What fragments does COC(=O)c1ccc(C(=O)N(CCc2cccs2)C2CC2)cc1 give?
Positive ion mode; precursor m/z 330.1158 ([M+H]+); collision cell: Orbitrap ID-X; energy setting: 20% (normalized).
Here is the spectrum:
major [above 30% of base peak]: 135.044 151.057 | moderate [5-30%]: 208.079 | minor [below 5%]: 105.070
